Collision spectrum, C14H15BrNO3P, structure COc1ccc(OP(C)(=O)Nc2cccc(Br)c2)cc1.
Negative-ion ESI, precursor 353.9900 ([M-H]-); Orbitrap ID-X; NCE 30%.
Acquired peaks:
m/z: 76.9790 78.9182 108.0208 123.0441 229.9358 260.9775 276.0009 353.9876
Rel. Int.: 4 7 9 6 100 10 3 5
annotation: [CH2O2P-] [Br-] - [C7H7O2-] [C7H6BrNOP-] - - [C14H14BrNO3P-]
